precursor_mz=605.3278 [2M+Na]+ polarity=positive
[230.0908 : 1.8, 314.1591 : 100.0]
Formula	C14H21N5O2
Rdbe	7
Groups	amide, pyrazole
Smiles	CCCc1noc(CCCC(=O)Nc2cc(CC)n[nH]2)n1
Instrument	Bruker timsTOF Pro 2
Collision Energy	40 eV
Ccs	234.4
